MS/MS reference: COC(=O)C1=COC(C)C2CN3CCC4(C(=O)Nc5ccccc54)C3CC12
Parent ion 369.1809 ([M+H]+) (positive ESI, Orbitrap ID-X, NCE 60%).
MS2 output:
[160.0758, 100] [C10H10NO+]; [132.0807, 26] [C9H10N+]; [142.0651, 12] [C10H8N+]; [178.0867, 9] [C10H12NO2+]
[132.0444, 8] [C8H6NO+]; [124.0392, 8]; [118.0650, 6] [C8H8N+]; [201.1027, 6] [C12H13N2O+]
[108.0806, 5] [C7H10N+]; [115.0541, 4] [C9H7+]; [117.0572, 3] [C8H7N+]; [158.0602, 3] [C10H8NO+]
[55.0541, 2] [C4H7+]; [81.0697, 2] [C6H9+]; [187.0868, 2] [C11H11N2O+]
